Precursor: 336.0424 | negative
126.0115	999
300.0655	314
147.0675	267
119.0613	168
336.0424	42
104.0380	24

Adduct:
[M+Cl]-
Mass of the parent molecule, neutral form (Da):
301.0730
Composition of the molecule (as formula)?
C14H12ClN5O
Exercise: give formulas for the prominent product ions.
300.0655 C14H11ClN5O-, 147.0675 C7H7N4-, 126.0115 C6H5ClN-, 119.0613 C7H7N2-
Canonical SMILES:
Cn1nnc2cc(NC(=O)Nc3ccc(Cl)cc3)ccc21
MS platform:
Orbitrap ID-X, MSn scans merged into one pseudo-MS2
CE:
merged NCE 15/20/40/60
